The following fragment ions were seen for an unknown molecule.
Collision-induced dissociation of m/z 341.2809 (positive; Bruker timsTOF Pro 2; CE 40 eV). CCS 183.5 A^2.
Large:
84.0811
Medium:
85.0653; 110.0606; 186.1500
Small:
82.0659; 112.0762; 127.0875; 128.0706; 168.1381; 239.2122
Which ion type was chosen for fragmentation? [M+H]+. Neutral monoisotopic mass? 340.2726. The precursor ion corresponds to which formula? C19H37N2O3+. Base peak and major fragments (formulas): 186.1500 C10H20NO2+; 112.0762 C6H10NO+; 110.0606 C6H8NO+; 85.0653 C5H9O+; 84.0811 C5H10N+. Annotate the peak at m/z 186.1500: C10H20NO2+. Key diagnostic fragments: 84.0811 = tetrahydropyridinium (piperidine type). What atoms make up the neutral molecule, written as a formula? C19H36N2O3. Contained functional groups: urea, piperidine. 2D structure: CCC(CC)(CC)CNC(=O)N1CCC(OCC2CCCO2)CC1. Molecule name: N-(2,2-diethylbutyl)-4-[(oxolan-2-yl)methoxy]piperidine-1-carboxamide.
